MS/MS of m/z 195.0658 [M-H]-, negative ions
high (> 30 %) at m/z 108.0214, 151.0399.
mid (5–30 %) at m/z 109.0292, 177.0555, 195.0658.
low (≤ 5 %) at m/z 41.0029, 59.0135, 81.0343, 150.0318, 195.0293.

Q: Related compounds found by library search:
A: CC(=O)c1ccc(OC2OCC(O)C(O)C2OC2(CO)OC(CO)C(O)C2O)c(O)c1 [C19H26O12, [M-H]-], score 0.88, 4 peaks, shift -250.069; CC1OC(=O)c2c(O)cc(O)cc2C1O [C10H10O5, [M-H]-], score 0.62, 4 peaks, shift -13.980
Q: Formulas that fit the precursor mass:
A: C8H14F2OS (-1.4 ppm), C5H13ClN4O2 (+1.9 ppm), C10H12O4 (-2.5 ppm), C11H13FS (+4.5 ppm)
Q: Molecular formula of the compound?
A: C10H12O4
Q: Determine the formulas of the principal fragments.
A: 177.0555 C10H9O3-; 151.0399 C8H7O3-; 109.0292 C6H5O2-; 108.0214 C6H4O2-
Q: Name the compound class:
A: Carbonyl compounds
Q: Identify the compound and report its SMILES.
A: CC(O)CC(=O)c1cc(O)ccc1O
Q: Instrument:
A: Orbitrap ID-X
Q: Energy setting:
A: stepped or merged NCE 15/20/60
